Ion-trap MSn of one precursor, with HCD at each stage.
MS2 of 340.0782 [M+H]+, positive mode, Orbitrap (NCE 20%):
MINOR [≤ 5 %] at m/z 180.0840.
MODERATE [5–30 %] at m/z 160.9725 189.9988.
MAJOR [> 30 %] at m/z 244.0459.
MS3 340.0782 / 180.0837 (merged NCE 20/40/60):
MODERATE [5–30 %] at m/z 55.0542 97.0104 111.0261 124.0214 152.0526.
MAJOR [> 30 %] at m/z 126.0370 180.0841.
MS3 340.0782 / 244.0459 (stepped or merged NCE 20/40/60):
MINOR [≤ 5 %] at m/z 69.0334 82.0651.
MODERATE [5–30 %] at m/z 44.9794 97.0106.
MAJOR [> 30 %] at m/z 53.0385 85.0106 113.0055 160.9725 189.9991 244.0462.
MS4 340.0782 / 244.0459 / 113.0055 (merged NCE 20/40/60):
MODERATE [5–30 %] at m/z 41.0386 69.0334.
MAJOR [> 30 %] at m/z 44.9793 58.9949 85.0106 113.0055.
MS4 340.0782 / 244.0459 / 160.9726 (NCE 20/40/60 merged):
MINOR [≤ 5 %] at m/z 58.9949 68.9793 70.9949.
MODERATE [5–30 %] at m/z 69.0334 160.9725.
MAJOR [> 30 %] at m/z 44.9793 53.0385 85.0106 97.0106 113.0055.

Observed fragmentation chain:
C14H18N3O3S2+, minus C4H4N2O gives C10H14NO2S2+, minus C5H9N gives C5H5O2S2+
Q: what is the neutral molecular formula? C14H17N3O3S2. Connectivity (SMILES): Cc1ccc(S(=O)(=O)N2CCCC(Oc3ncccn3)C2)s1.
